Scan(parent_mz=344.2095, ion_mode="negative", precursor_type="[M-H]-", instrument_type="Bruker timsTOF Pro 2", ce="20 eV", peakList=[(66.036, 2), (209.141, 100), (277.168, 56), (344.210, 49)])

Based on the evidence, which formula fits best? C18H27N5O2. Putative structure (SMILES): CC(CC(=O)N1CCOC(c2nc(C(C)(C)C)n[nH]2)C1)n1cccc1. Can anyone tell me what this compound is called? 1-[2-(3-tert-butyl-1H-1,2,4-triazol-5-yl)morpholin-4-yl]-3-(1H-pyrrol-1-yl)butan-1-one.
